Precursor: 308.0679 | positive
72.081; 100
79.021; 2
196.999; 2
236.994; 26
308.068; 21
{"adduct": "[M+H]+", "candidate_formulas": "C13H16ClF2NOS (-1.0 ppm), C11H12F3N3O2S (+1.3 ppm), C7H16Cl2FN5O3 (-2.6 ppm), C8H11ClFN7O3 (+3.4 ppm); 32 CHNOPSFCl formulas within 5 ppm", "formula": "C11H12F3N3O2S", "precursor_ion": "C11H13F3N3O2S+", "neutral_losses": "C4H9N (pyrrolidine) to 236.994", "groups": "amide; thioether; pyrrolidine; pyrimidine; trifluoromethyl", "smiles": "O=C(CSc1nc(=O)cc(C(F)(F)F)[nH]1)N1CCCC1", "instrument": "Orbitrap ID-X", "collision_energy": "NCE 20%"}
